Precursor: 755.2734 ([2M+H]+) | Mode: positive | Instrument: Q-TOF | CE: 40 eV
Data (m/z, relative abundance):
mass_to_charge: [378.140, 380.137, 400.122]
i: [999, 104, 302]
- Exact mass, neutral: 377.1322
- Empirical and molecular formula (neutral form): C17H20FN5O2S
